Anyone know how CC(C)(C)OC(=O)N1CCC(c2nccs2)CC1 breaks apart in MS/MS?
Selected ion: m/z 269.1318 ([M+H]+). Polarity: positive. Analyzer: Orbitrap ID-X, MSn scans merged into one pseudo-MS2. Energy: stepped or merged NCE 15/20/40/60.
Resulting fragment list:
# 30-100%
152.053 [C8H10NS+], 195.059 [C9H11N2OS+], 213.069 [C9H13N2O2S+]
# 5-30%
82.065 [C5H8N+], 86.006 [C3H4NS+], 98.006 [C4H4NS+], 123.014 [C6H5NS+], 124.021 [C6H6NS+], 136.022 [C7H6NS+], 137.029 [C7H7NS+], 150.037 [C8H8NS+], 169.079 [C8H13N2S+]
